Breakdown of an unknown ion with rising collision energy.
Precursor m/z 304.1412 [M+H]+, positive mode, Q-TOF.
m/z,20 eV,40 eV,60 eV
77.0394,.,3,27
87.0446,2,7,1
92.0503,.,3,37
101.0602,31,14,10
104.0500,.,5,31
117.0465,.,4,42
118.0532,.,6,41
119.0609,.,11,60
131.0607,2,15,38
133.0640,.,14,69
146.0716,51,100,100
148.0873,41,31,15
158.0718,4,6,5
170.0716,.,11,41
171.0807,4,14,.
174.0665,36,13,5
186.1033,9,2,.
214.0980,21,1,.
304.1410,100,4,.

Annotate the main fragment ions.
104.0500 C7H6N+, 101.0602 C5H9O2+, 92.0503 C6H6N+, 77.0394 C6H5+
Neutral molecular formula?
C14H17N5O3
Q: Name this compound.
rac-(2R,3R)-3-methyl-N-[2-methyl-3-(1H-1,2,3,4-tetrazol-1-yl)phenyl]-1,4-dioxane-2-carboxamide
Elucidated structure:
Cc1c(NC(=O)C2OCCOC2C)cccc1-n1cnnn1
